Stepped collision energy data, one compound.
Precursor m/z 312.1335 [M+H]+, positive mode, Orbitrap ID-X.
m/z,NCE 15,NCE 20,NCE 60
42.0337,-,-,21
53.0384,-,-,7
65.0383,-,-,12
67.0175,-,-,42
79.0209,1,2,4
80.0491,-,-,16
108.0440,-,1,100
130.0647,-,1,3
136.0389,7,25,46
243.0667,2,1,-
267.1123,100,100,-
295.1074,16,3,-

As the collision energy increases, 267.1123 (C16H15N2O2+) gives way to 108.0440 (C6H6NO+) as the dominant ion.
{"fragments": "295.1074 C17H15N2O3+, 267.1123 C16H15N2O2+, 136.0389 C7H6NO2+, 108.0440 C6H6NO+, 80.0491 C5H6N+, 42.0337 C2H4N+", "formula": "C17H17N3O3", "smiles": "Cc1cc(C(=O)N2Cc3ccccc3CC2C(N)=O)cc(=O)[nH]1"}
